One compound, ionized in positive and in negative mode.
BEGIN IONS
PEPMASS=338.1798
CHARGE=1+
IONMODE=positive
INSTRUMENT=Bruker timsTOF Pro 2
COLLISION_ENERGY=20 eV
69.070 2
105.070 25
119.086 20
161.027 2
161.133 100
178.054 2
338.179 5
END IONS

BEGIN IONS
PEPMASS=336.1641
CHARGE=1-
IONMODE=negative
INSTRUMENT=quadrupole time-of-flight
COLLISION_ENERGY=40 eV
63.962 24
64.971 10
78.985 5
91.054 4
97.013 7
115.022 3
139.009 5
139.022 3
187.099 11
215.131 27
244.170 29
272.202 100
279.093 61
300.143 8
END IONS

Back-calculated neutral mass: 337.1725 from 338.1798 as [M+H]+; 337.1714 from 336.1641 as [M-H]-.
What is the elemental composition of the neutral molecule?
C18H27NO3S
Which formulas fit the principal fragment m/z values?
from the [M-H]- precursor, 279.093 C14H17NO3S-, 272.202 C18H26NO-, 244.170 C16H22NO-, 215.131 C14H17NO-, 63.962 O2S-
Elucidated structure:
O=S1(=O)CCC(C(=O)NC(c2cccc(C)c2)C(C)(C)C)CC1
What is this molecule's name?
N-[2,2-dimethyl-1-(3-methylphenyl)propyl]-1,1-dioxo-1lambda6-thiane-4-carboxamide
